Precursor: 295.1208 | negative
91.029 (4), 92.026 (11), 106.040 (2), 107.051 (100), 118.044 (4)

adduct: [M-H]-
formula: C16H16N4O2
fragments: 107.051 C7H7O-
smiles: Cc1cccc(OCC(=O)NCc2nnc3ccccn23)c1
instrument: Bruker timsTOF Pro 2
collision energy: 60 eV
ccs: 166.7
